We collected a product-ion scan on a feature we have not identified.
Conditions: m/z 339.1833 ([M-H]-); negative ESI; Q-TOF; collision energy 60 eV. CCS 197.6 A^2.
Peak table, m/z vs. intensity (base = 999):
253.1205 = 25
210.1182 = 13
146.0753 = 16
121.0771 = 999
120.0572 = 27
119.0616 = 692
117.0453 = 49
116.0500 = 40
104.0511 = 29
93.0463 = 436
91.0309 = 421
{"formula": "C19H24N4O2", "groups": "amide, tertiary amine, benzene ring, morpholine, pyrazole", "smiles": "C1COCCN1Cc1ccc(NC(=O)c2[nH]nc3c2CCCC3)cc1"}
